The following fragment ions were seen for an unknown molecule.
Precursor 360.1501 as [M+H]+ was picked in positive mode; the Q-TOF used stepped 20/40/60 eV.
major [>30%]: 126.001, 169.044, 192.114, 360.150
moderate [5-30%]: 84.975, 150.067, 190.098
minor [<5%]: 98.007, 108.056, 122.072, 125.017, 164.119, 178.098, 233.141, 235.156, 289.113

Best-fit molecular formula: C17H21N5O2S. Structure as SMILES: Cc1nscc1C(=O)N1CCOC(c2ccnc(N3CCCC3)n2)C1.
